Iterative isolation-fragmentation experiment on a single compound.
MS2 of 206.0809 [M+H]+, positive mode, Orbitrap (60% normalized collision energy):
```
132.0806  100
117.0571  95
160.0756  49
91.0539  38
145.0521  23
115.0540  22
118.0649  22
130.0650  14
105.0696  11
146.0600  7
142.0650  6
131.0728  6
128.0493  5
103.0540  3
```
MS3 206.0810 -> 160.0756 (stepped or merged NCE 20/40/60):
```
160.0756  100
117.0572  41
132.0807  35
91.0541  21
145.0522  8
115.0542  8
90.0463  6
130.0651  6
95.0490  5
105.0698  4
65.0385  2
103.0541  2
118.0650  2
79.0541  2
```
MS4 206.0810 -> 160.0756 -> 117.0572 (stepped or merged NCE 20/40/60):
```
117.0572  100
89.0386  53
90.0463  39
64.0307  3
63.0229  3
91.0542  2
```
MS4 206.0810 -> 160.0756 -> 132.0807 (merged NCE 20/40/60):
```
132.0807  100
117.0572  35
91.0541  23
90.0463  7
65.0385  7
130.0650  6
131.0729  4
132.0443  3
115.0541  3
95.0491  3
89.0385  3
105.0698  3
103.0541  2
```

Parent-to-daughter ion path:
C11H12NO3+ -(CH2O2)-> C10H10NO+ -(C2H3O)-> C8H7N+
C11H12NO3+ -(CH2O2)-> C10H10NO+ -(CO)-> C9H10N+
{"formula": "C11H11NO3", "smiles": "CN1C(=O)CC(C(=O)O)c2ccccc21"}
